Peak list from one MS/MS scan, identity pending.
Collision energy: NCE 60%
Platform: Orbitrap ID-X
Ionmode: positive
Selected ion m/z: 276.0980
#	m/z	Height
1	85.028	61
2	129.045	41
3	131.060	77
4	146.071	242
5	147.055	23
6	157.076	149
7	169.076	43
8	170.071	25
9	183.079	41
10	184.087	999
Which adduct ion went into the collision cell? [M+H]+
Molecular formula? C13H13N3O4
Structure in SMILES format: c1ccc2ncnc(NC(CCC(=O)O)C(=O)O)c2c1
